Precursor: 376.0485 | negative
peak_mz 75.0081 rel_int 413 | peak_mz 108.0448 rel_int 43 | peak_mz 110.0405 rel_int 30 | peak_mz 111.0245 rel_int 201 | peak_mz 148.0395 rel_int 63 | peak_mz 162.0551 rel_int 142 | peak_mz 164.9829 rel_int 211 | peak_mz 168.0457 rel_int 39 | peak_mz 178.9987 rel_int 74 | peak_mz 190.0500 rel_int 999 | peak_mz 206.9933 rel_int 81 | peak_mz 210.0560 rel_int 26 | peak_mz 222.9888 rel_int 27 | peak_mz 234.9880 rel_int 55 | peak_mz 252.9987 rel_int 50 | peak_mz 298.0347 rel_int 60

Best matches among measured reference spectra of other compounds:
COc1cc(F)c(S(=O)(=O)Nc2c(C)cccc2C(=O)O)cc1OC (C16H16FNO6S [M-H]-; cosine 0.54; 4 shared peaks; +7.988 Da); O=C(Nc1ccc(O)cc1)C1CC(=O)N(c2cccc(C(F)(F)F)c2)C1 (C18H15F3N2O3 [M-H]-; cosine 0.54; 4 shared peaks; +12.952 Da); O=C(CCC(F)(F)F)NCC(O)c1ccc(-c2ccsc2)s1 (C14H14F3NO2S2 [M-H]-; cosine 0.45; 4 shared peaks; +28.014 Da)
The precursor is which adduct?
[M-H]-
Give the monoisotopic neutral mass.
377.0556
Elemental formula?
C18H16FNO3S2
Compound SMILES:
O=C(COc1ccccc1F)NCC(O)c1ccc(-c2cccs2)s1
Which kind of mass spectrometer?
Orbitrap ID-X
CE:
20% (normalized)
